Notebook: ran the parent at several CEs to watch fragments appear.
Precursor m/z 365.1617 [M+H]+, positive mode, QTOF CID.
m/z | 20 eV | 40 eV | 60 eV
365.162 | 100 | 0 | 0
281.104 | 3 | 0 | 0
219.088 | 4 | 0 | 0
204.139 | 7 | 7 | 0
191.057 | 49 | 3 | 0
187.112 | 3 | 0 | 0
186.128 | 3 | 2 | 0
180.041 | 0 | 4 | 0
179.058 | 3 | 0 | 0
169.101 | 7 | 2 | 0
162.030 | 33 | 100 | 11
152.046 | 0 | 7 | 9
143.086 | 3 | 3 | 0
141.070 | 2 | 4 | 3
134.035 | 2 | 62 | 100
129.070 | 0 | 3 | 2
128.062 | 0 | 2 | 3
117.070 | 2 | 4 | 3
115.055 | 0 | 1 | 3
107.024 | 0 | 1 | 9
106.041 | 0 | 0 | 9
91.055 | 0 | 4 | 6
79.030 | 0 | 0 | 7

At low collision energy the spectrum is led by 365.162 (C20H21N4O3+); at high energy, 134.035 (C6H4N3O+) takes over.
Question: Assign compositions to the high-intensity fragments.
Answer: 191.057 C8H7N4O2+, 162.030 C7H4N3O2+, 134.035 C6H4N3O+
Question: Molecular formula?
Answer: C20H20N4O3
Question: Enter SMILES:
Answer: O=C(c1ccc2[nH]c(=O)[nH]c2n1)N1CC(c2ccccc2)C2COCCC21
Question: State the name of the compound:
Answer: 5-{3-phenyl-octahydropyrano[4,3-b]pyrrole-1-carbonyl}-1H,2H,3H-imidazo[4,5-b]pyridin-2-one
